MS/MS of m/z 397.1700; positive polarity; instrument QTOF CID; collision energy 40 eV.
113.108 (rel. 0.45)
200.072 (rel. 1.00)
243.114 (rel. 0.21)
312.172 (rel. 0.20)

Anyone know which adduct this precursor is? [M+H]+
What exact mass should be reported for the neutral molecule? 396.1620
Elemental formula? C21H24N4O2S
Determine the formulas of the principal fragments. 312.172 C18H22N3O2+; 243.114 C14H15N2O2+; 200.072 C12H10NO2+; 113.108 C6H13N2+
Report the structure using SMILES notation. Cc1cc(C)c2ncc(C(=O)N3CCN(C(C)c4nccs4)CC3)c(O)c2c1
